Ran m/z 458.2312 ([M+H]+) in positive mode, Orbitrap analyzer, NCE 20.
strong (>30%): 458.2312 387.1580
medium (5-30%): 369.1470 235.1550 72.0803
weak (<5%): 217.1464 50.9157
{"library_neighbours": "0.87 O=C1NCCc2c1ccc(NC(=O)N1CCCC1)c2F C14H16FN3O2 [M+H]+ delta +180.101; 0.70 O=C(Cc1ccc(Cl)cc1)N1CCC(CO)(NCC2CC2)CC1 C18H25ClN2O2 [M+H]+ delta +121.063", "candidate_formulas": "C24H40ClNOS2 (-0.1 ppm), C24H32ClN5O2 (-1.2 ppm), C19H32ClF4N5O (+1.7 ppm), C18H32F4N5O2P (+2.1 ppm), C29H31NO4 (-3.0 ppm); 61 CHNOPSFCl formulas within 5 ppm", "formula": "C24H32ClN5O2", "precursor_ion": "C24H33ClN5O2+", "fragments": "387.1580 C20H24ClN4O2+; 369.1470 C20H22ClN4O+; 235.1550 C12H19N4O+; 72.0803 C4H10N+", "class": "Diazinanes / Piperazines", "groups": "amide; alcohol; secondary amine; benzene ring; piperazine; pyrimidine; aryl chloride", "smiles": "CC(C)NCC(C(=O)N1CCN(c2ncnc3c2C(C)CC3O)CC1)c1ccc(Cl)cc1", "name": "Ipatasertib"}
